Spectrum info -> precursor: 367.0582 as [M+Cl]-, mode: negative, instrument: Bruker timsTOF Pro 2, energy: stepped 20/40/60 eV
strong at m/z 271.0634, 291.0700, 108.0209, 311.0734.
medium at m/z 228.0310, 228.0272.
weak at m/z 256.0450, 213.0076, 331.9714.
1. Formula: C13H12F4N4O2
2. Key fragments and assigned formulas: 311.0734 C13H10F3N4O2-, 291.0700 C13H9F2N4O2-, 271.0634 C13H8FN4O2-, 228.0272 C10H5F3NO2-, 213.0076 C9HF4N2-, 108.0209 C4H2N3O-
3. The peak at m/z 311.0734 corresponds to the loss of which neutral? ClFH2
4. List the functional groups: methoxy; urea; benzene ring; pyrazole; trifluoromethyl; aryl fluoride
5. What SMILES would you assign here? FC(F)(F)C(NC(=O)Nc1cc[nH]n1)c1ccc(OC)c(F)c1
6. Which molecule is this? 3-(1H-pyrazol-3-yl)-1-[(1R)-2,2,2-trifluoro-1-(3-fluoro-4-methoxyphenyl)ethyl]urea
